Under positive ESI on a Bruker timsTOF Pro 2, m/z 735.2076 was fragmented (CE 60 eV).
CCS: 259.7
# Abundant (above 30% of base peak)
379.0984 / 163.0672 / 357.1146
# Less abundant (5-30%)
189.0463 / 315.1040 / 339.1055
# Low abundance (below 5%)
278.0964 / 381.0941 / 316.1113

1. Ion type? [2M+Na]+
2. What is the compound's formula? C18H14F2N4O2
3. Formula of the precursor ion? C36H28F4N8NaO4+
4. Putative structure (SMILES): CC(=O)Nc1cc(NC(=O)c2cnn(-c3ccccc3F)c2)ccc1F
